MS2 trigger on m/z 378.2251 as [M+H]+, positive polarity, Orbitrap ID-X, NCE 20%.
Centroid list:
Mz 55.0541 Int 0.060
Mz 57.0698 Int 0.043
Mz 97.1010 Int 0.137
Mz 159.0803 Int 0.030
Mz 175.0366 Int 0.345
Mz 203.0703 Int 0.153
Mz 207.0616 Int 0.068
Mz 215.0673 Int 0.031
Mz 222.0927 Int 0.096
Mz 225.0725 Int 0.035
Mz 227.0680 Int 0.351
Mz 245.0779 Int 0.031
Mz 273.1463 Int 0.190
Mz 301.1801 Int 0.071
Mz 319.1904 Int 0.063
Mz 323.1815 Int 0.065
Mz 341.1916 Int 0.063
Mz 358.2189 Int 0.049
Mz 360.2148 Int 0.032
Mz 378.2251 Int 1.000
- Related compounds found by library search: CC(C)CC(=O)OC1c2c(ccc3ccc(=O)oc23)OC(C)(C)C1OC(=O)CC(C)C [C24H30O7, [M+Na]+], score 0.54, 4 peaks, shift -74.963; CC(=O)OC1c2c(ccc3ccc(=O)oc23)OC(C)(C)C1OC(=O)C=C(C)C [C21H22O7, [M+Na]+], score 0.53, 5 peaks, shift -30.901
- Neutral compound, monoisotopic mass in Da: 377.2178
- Deduce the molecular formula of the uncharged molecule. C19H30F3NO3
- For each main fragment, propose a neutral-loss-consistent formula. 323.1815 C19H25F2O2+, 273.1463 C15H20F3O+, 227.0680 C12H10F3O+, 222.0927 C12H13FNO2+, 207.0616 C12H9F2O+, 203.0703 C12H11O3+, 175.0366 C8H6F3O+, 97.1010 C7H13+
- Identify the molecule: Amiselimod
- Which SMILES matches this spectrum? CCCCCCCOc1ccc(CCC(N)(CO)CO)cc1C(F)(F)F
